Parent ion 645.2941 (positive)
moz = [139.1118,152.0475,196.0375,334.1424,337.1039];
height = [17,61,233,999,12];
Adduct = [2M+Na]+
Neutral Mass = 311.1521
Formula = C19H21NO3
Name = 8,8-dimethyl-2-oxabicyclo[4.2.0]octan-7-yl isoquinoline-1-carboxylate
Smiles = CC1(C)C2OCCCC2C1OC(=O)c1nccc2ccccc12
Instrument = Bruker timsTOF Pro 2
Collision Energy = 20/40/60 eV combined
Ccs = 252.3
